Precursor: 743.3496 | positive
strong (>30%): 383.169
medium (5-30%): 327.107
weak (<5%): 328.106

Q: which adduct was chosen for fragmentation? [2M+Na]+. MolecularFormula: C18H24N4O4. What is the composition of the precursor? C36H48N8NaO8+. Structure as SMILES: CCC(C)Oc1cc(C(=O)N2CC(OC)CC2c2nnc(C)o2)ccn1. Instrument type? Bruker timsTOF Pro 2. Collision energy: 60 eV. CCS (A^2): 276.7.
